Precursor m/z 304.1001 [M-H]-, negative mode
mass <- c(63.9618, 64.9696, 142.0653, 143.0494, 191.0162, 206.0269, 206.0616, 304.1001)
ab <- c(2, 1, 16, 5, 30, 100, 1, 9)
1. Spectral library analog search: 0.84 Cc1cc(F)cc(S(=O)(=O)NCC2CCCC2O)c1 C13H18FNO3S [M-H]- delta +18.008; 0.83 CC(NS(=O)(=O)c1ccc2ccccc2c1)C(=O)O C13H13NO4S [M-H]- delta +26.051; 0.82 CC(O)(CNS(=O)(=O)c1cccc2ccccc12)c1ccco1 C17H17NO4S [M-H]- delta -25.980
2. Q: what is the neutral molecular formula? C16H19NO3S
3. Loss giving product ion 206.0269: C6H10O
4. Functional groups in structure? alcohol, sulfonamide, benzene ring
5. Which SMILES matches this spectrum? C(NS(=O)(=O)c1ccc2ccccc2c1)C1(O)CCCC1
6. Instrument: Orbitrap ID-X
7. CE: NCE 45%
